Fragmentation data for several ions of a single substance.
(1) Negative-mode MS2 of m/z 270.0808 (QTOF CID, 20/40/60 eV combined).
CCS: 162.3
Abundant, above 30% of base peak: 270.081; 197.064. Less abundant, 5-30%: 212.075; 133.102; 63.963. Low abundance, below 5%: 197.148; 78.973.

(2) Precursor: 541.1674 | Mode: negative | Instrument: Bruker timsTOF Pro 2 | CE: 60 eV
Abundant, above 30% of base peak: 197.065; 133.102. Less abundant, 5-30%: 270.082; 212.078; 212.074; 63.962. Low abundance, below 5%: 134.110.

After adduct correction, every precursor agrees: 271.0881 from 270.0808 as [M-H]-; 271.0873 from 541.1674 as [2M-H]-.
What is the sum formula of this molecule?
C12H17NO4S
Fragmentation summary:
from the [2M-H]- precursor, 270.082 C12H16NO4S-, 212.074 C10H14NO2S-, 197.065 C10H13O2S-, 133.102 C10H13-, 63.962 O2S-
Canonical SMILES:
Cc1cc(C)c(C)c(S(=O)(=O)NCC(=O)O)c1C
